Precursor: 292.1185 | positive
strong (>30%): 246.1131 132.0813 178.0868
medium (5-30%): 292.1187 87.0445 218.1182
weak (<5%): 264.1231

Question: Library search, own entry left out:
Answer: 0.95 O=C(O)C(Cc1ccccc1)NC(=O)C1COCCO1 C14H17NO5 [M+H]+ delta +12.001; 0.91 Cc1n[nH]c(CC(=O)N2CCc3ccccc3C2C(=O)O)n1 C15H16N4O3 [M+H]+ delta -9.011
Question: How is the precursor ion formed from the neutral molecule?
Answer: [M+H]+
Question: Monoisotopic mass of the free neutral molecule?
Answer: 291.1107
Question: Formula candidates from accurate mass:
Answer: C15H17NO5 (+1.9 ppm), C10H18ClN5O3 (+4.8 ppm), C13H14FN5O2 (-6.6 ppm), C6H16F3N7OS (+7.9 ppm); 28 CHNOPSFCl formulas within 10 ppm
Question: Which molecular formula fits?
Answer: C15H17NO5
Question: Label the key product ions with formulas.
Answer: 246.1131 C14H16NO3+; 218.1182 C13H16NO2+; 178.0868 C10H12NO2+; 132.0813 C9H10N+; 87.0445 C4H7O2+
Question: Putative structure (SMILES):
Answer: O=C(O)C1c2ccccc2CCN1C(=O)C1COCCO1
Question: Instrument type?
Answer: Bruker timsTOF Pro 2
Question: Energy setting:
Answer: 20 eV
Question: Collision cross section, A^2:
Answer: 162.3
